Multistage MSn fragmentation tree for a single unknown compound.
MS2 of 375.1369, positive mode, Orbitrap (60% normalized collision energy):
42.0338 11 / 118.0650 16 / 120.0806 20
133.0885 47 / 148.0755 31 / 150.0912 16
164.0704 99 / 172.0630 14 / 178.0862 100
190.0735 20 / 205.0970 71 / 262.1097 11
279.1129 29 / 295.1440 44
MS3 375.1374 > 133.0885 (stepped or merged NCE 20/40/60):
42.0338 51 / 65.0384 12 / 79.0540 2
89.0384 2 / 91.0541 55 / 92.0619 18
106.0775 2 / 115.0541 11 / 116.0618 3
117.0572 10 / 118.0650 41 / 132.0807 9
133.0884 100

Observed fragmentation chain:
C19H23N2O4S+ -(C10H12NO4S)-> C9H11N+
adduct: [M+H]+
formula: C19H22N2O4S
smiles: COc1ccc(C2=NN(S(C)(=O)=O)C(c3cccc(C)c3)C2)cc1OC
